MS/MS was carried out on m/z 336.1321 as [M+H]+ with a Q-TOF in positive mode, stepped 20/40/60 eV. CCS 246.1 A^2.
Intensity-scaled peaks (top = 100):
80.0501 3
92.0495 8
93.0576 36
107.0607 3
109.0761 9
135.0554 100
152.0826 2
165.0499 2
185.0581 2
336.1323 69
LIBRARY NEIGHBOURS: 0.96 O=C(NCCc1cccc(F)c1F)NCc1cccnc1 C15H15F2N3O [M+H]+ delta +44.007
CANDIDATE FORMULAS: C17H16F3N3O (+0.8 ppm), C12H22F4NO3P (-7.5 ppm), C14H20F3N3OS (-9.2 ppm), C9H17F4N5O4 (+9.4 ppm), C13H21NO9 (+9.5 ppm); 60 CHNOPSFCl formulas within 10 ppm
FORMULA: C17H16F3N3O
FRAGMENTS: 135.0554 C7H7N2O+, 109.0761 C6H9N2+, 93.0576 C6H7N+, 92.0495 C6H6N+
SMILES: O=C(NCc1cccnc1)NC1(C(F)(F)F)CCc2ccccc21
